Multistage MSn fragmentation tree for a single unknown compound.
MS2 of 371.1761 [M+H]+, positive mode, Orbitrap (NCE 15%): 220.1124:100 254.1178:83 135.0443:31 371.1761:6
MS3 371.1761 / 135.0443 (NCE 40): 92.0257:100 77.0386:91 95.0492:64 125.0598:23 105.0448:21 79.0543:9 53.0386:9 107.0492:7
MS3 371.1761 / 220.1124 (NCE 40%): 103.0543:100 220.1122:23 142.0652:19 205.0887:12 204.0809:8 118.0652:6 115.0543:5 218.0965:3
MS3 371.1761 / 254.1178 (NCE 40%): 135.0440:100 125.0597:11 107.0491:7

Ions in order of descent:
C24H23N2O2+, minus C16H16N2 gives C8H7O2+
C24H23N2O2+, minus C8H9NO2 gives C16H14N+
C24H23N2O2+, minus C8H7N gives C16H16NO2+
formula	C24H22N2O2
smiles	COc1cccc(C(=O)NCC(c2ccccc2)c2c[nH]c3ccccc23)c1
name	N-[2-(1H-indol-3-yl)-2-phenylethyl]-3-methoxybenzamide
